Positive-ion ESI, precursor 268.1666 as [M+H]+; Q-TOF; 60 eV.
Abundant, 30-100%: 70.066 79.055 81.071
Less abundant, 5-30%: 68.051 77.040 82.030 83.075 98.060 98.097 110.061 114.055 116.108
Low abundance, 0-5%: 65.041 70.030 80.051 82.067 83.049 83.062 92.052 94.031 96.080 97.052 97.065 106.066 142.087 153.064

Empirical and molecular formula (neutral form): C13H21N3O3. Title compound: 2-(2-hydroxyethyl)-N-[2-(3-methyl-1,2-oxazol-5-yl)ethyl]pyrrolidine-1-carboxamide. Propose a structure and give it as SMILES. Cc1cc(CCNC(=O)N2CCCC2CCO)on1.
